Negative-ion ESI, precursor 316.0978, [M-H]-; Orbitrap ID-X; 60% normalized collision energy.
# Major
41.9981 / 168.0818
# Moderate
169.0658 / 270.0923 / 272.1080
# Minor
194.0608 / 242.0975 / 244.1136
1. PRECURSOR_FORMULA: C20H14NO3-
2. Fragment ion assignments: 272.1080 C19H14NO-, 270.0923 C19H12NO-, 194.0608 C13H8NO-, 168.0818 C12H10N-, 41.9981 CNO-
3. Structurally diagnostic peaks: 41.9981 = cyanate
4. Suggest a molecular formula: C20H15NO3
5. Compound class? Anilides
6. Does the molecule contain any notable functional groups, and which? carboxylic acid; amide; benzene ring
7. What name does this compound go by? Kartogenin
8. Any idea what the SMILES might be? O=C(O)c1ccccc1C(=O)Nc1ccc(-c2ccccc2)cc1
